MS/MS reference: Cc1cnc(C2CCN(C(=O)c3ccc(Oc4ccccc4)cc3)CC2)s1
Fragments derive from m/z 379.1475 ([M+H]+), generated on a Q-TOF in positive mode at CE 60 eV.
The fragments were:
# major [>30%]
115.055, 141.071 [C11H9+], 197.060 [C13H9O2+]
# moderate [5-30%]
169.066 [C12H9O+]
# minor [<5%]
121.030 [C7H5O2+], 168.058 [C12H8O+]
